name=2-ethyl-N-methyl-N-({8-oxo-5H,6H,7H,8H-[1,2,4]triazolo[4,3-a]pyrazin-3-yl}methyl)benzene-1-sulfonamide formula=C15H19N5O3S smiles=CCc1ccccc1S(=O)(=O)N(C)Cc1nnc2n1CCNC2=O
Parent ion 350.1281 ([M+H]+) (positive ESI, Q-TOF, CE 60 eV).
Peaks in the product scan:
105.0703[100%], 152.0695[59%], 151.0619[55%], 79.0543[34%], 103.0546[33%], 77.0386[32%], 139.0620[28%], 166.0725[23%], 180.0885[19%], 137.0460[8%], 124.0751[6%], 70.0291[5%], 123.0669[4%], 97.0512[3%], 112.0506[3%], 82.0401[3%]
